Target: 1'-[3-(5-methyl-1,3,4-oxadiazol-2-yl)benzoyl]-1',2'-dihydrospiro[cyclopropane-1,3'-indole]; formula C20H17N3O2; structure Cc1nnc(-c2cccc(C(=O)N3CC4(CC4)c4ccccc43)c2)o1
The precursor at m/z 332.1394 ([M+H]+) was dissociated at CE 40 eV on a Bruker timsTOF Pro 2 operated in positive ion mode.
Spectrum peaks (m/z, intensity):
mz,intensity,formula
90.0342,24,C6H4N+
103.0544,5,C8H7+
118.0291,32,C7H4NO+
144.0813,6,C10H10N+
159.0557,47,C9H7N2O+
165.0665,8,
187.0508,100,C10H7N2O2+
Ion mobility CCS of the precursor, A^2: 183.8
